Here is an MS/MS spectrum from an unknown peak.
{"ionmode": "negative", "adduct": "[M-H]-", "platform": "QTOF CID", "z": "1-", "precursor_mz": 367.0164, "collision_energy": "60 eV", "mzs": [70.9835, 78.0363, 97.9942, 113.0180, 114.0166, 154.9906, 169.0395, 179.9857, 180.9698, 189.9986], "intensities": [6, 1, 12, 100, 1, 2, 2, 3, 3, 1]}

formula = C15H13ClN2O5S
name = 2-{[2-(8-chloro-2,3-dihydro-1,4-benzodioxin-6-yl)acetamido]methyl}-1,3-thiazole-4-carboxylic acid
smiles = O=C(Cc1cc(Cl)c2c(c1)OCCO2)NCc1nc(C(=O)O)cs1
